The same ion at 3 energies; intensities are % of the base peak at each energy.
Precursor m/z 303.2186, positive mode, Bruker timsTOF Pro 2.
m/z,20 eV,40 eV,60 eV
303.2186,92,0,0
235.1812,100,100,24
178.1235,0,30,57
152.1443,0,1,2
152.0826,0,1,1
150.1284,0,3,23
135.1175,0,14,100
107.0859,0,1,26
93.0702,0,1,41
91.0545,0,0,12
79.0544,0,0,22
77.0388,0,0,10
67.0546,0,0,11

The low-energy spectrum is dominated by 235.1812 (C14H23N2O+), the high-energy spectrum by 135.1175 (C10H15+).
adduct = [M+H]+
fragments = 235.1812 C14H23N2O+, 178.1235 C11H16NO+, 150.1284 C10H16N+, 135.1175 C10H15+, 107.0859 C8H11+, 93.0702 C7H9+, 79.0544 C6H7+
formula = C17H26N4O
smiles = O=C(NCCCn1ccnc1)N1CC2CC3CC(C2)CC1C3
